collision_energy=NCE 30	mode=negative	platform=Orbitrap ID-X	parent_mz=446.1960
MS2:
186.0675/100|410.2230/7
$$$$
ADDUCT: [M+Cl]-
CANDIDATE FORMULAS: C22H29N5O3 (-1.1 ppm), C21H37Cl2F2N (-1.2 ppm), C14H31ClFN9O2 (-1.8 ppm), C15H34FN7OS2 (+3.8 ppm), C19H30FN5O4 (-3.9 ppm); 29 CHNOPSFCl formulas within 5 ppm
FORMULA: C22H29N5O3
GROUPS: amide, urea, pyridine, piperidine
SMILES: CCC(CC)C(=O)N1CCC(NC(=O)Nc2ccc(Oc3cccnc3)nc2)CC1
